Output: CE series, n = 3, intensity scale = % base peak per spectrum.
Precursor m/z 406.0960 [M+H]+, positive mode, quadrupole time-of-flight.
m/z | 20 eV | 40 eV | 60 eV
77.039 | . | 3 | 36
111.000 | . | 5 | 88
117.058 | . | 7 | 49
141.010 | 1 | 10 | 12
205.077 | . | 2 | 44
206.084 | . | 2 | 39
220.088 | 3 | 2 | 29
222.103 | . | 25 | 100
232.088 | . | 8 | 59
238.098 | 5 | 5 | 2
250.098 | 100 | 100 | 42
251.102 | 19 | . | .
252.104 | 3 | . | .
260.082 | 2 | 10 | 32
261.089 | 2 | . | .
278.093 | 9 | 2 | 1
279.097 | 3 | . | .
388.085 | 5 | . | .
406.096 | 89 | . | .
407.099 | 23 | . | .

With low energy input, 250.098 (C15H12N3O+) is the prominent product ion; with high energy input, 222.103 (C14H12N3+) is.
FRAGMENTS: 260.082 C16H10N3O+, 250.098 C15H12N3O+, 232.088 C15H10N3+, 222.103 C14H12N3+, 220.088 C14H10N3+, 205.077 C14H9N2+, 141.010 C7H6ClO+, 117.058 C8H7N+
FORMULA: C22H16ClN3O3
SMILES: O=C(COc1ccccc1Cl)Nc1ccccc1-c1nc2ccccc2[nH]c1=O
